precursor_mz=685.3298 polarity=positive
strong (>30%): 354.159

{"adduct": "[2M+Na]+", "neutral_mass": "331.1696", "formula": "C18H22FN3O2", "instrument": "Bruker timsTOF Pro 2", "collision_energy": "20 eV", "ccs": "256.5"}
